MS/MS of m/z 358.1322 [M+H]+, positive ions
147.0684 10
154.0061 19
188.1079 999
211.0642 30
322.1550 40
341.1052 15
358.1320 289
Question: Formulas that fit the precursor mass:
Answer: C19H20ClN3O2 (+1.5 ppm), C17H16F5N3 (-4.2 ppm), C10H21F2N7OS2 (+9.0 ppm); 73 CHNOPSFCl formulas within 10 ppm
Question: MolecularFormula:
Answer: C19H20ClN3O2
Question: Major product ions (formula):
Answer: 322.1550 C19H20N3O2+, 211.0642 C10H12ClN2O+, 188.1079 C12H14NO+
Question: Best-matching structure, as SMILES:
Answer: c1(Cl)cc(C)ncc1C(=O)NCC(C)c1c[nH]c2ccc(OC)cc12
Question: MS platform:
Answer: Bruker timsTOF Pro 2
Question: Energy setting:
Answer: 20 eV
Question: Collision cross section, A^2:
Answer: 175.7
